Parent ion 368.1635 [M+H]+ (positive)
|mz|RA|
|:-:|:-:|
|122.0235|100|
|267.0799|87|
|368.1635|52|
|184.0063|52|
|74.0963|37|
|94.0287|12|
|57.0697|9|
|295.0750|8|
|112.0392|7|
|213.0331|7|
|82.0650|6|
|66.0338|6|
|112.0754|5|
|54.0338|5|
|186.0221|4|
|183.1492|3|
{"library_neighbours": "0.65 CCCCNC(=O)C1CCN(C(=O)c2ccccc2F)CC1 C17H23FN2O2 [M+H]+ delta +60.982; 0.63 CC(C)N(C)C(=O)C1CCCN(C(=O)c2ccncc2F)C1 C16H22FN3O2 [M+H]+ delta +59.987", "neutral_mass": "367.1566", "formula": "C17H25N3O4S", "fragments": "295.0750 C13H15N2O4S+; 267.0799 C12H15N2O3S+; 184.0063 C7H6NO3S+; 74.0963 C4H12N+; 57.0697 C4H9+", "diagnostic_ions": "57.0697 = butyl cation", "smiles": "CC(C)CNC(=O)C1CCN(C(=O)c2ccc(S(C)(=O)=O)nc2)CC1", "instrument": "Orbitrap ID-X, MSn scans merged into one pseudo-MS2", "collision_energy": "merged NCE 20/30/40/60"}
